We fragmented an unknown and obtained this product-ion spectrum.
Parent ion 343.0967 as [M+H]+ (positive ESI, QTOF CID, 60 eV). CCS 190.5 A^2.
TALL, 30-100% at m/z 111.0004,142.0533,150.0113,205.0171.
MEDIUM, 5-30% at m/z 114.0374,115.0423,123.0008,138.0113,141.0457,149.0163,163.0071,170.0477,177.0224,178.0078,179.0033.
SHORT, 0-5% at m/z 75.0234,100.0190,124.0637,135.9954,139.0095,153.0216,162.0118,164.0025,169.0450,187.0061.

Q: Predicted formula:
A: C17H15ClN4O2
Q: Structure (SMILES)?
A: COc1ncc(C)cc1NC(=O)c1cnn(-c2cccc(Cl)c2)c1
Q: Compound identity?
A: 1-(3-chlorophenyl)-N-(2-methoxy-5-methylpyridin-3-yl)-1H-pyrazole-4-carboxamide
